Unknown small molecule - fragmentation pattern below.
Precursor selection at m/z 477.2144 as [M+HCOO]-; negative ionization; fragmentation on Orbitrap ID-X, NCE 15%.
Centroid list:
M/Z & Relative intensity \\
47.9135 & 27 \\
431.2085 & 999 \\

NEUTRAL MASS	432.2161
FRAGMENTS	431.2085 C25H27N4O3-
FORMULA	C25H28N4O3
RDBE	14
SMILES	COc1ccccc1C(=O)NC1CCN(C(=O)c2cc(-c3ccc(C)cc3C)n[nH]2)CC1
